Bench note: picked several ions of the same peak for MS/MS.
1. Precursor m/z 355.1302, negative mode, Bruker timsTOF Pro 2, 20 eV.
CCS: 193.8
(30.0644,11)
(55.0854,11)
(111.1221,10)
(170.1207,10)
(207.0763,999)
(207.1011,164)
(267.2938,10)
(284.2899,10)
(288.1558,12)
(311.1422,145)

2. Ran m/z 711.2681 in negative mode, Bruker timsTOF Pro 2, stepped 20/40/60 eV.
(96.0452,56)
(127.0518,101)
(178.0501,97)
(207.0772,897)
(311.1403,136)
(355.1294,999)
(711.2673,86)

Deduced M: 356.1375 from 355.1302 as [M-H]-; 356.1377 from 711.2681 as [2M-H]-.
1. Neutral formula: C19H20N2O5
2. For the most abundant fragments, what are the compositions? from the [M-H]- precursor, 311.1422 C18H19N2O3-, 207.0763 C10H11N2O3-
3. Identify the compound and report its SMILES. c1ccccc1CCN1CC(C(=O)NCc2ccc(C(=O)O)o2)CC1=O
